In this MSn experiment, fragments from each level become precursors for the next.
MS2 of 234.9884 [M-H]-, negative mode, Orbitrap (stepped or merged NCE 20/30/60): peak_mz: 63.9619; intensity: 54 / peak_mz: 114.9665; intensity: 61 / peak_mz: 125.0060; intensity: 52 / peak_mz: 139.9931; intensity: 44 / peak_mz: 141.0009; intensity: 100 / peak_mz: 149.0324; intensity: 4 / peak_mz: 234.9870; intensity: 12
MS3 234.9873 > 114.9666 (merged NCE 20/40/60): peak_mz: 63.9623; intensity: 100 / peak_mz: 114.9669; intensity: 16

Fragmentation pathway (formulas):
C8H5F2O4S- -(C7H4O2)-> CHF2O2S-
What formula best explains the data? C8H6F2O4S. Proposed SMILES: FC(F)S(=O)(=O)c1ccc(C(=O)O)cc1.
